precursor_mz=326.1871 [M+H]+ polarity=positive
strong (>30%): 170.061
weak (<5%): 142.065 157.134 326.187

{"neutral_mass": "325.1790", "candidate_formulas": "C19H23N3O2 (+2.4 ppm), C18H28ClNO2 (-3.2 ppm), C12H28FN5S2 (+8.6 ppm); 28 CHNOPSFCl formulas within 10 ppm", "formula": "C19H23N3O2", "fragments": "170.061 C11H8NO+, 142.065 C10H8N+", "groups": "amide, benzene ring, pyridine, piperidine", "smiles": "CNC(=O)CC1CCN(C(=O)Cc2cccc3cccnc23)CC1", "name": "N-methyl-2-{1-[2-(quinolin-8-yl)acetyl]piperidin-4-yl}acetamide", "instrument": "Bruker timsTOF Pro 2", "collision_energy": "20 eV", "ccs": "174.9"}
